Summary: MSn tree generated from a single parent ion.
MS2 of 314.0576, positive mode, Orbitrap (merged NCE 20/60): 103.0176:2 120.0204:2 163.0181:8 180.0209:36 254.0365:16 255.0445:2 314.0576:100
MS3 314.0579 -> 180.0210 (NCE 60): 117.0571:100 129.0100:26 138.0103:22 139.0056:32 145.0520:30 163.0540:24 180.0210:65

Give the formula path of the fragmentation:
C17H13ClNO3+ -(C8H6O2)-> C9H7ClNO+
Adduct: [M+H]+
Formula: C17H12ClNO3
Smiles: COC(=O)c1ccc(Oc2ccnc3cc(Cl)ccc23)cc1
